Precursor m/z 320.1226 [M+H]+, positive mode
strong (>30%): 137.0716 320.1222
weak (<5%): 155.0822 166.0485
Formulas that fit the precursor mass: C9H22ClN3O7 (+2.2 ppm), C13H16F3N3O3 (+3.0 ppm), C13H22NO6P (-9.9 ppm); 48 CHNOPSFCl formulas within 10 ppm
Formula: C13H16F3N3O3
What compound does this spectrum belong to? (3S,4S)-1-[5-(propan-2-yl)-1H-pyrazole-3-carbonyl]-4-(trifluoromethyl)pyrrolidine-3-carboxylic acid
SMILES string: CC(C)c1cc(C(=O)N2CC(C(=O)O)C(C(F)(F)F)C2)n[nH]1
Instrument: Bruker timsTOF Pro 2
Which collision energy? 20 eV
Collision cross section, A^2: 168.6
